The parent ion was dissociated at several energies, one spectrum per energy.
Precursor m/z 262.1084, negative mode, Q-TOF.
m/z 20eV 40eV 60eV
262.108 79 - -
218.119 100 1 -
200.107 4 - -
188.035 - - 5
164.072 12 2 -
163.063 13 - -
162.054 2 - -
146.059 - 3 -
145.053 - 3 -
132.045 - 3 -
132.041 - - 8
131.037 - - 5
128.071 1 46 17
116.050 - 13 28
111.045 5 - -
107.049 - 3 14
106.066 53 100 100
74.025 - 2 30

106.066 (C7H8N-) becomes the base peak at high energy, while 218.119 (C13H16NO2-) holds that role at low energy.
Ionized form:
[M-H]-
Identify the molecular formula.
C14H17NO4
Candidate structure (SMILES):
Cc1ccc(C(=O)O)cc1NC(=O)COCC1CC1
